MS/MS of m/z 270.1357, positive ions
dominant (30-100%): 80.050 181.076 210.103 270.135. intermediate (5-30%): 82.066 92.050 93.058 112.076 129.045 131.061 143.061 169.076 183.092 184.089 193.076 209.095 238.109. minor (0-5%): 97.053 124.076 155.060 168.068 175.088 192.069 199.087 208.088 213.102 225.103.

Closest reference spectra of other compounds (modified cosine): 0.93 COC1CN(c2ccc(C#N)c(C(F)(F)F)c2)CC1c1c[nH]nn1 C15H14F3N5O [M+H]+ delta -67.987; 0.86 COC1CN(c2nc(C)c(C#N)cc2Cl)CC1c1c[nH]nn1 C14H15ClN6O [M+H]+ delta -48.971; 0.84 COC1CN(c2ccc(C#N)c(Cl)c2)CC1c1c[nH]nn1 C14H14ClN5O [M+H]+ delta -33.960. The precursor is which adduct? [M+H]+. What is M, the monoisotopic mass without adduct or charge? 269.1277. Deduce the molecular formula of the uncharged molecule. C14H15N5O. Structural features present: methoxy, aniline nitrogen, nitrile, benzene ring, pyrrolidine. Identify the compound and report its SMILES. COC1CN(c2ccc(C#N)cc2)CC1c1c[nH]nn1. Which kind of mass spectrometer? Bruker timsTOF Pro 2. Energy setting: 20 eV.
